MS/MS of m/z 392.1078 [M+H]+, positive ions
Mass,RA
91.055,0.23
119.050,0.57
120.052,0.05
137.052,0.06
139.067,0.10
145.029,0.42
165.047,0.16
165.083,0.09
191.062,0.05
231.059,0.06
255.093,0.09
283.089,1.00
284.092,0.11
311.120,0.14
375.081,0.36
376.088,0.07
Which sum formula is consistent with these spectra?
C18H18FN3O4S
SMILES:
O=C(Cc1ccc(C(N)=O)cc1)Nc1cc(N2CCCS2(=O)=O)ccc1F
Any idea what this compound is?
4-({[5-(1,1-dioxo-1lambda6,2-thiazolidin-2-yl)-2-fluorophenyl]carbamoyl}methyl)benzamide
Instrument:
Bruker timsTOF Pro 2
Which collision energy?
40 eV
Collision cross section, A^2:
179.3
